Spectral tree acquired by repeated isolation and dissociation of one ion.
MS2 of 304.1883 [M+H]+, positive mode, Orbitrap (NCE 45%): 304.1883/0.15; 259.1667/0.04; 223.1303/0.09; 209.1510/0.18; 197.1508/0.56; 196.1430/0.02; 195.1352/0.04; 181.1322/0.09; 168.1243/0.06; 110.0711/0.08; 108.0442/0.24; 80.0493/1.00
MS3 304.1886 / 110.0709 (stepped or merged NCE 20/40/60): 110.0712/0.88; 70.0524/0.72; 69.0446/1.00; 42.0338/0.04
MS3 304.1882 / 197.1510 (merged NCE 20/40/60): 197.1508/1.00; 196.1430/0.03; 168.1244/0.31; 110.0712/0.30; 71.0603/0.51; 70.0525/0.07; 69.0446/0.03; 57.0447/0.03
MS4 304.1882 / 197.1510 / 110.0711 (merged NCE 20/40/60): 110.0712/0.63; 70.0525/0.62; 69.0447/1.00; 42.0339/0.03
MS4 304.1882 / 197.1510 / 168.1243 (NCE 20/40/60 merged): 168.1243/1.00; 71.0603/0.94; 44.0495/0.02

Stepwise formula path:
C14H22N7O+, minus C6H5NO gives C8H17N6+, minus CH3N gives C7H14N5+
What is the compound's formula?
C14H21N7O
Annotation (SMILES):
CN(C)c1nc(CNC(=O)Cn2cccc2)nc(N(C)C)n1
